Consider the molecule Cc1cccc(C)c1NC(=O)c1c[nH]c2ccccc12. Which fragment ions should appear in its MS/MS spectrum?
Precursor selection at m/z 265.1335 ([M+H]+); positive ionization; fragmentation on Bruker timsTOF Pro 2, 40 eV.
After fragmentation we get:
above 30% of base peak: 144.0448
5-30%: 106.0662, 107.0736, 116.0500, 122.0971
below 5%: 89.0393, 105.0703, 118.0658
CCS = 160.9
